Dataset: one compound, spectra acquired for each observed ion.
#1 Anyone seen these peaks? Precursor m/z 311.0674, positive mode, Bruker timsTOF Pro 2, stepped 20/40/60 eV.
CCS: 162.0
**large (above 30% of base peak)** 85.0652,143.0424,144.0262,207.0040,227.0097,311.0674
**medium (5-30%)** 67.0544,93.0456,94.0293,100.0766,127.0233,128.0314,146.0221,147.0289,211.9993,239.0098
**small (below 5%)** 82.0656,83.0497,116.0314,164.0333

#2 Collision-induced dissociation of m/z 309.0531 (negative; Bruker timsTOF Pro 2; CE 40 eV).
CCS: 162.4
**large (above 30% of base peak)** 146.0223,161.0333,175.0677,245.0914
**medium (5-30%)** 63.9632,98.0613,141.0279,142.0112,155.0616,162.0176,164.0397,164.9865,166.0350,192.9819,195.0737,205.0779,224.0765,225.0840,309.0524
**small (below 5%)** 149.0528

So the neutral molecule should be 310.0601 from 311.0674 as [M+H]+, 310.0604 from 309.0531 as [M-H]-.
FORMULA	C11H13F3N2O3S
FRAGMENTS	from the [M-H]- precursor, 192.9819 C6H2F3NOS-; 164.0397 C5H10NO3S-; 146.0223 C6H3F3N-; 98.0613 C5H8NO-; 63.9632 O2S-
SMILES	O=S(=O)(NC1CCCOC1)c1ccc(C(F)(F)F)nc1
NAME	N-(oxan-3-yl)-6-(trifluoromethyl)pyridine-3-sulfonamide
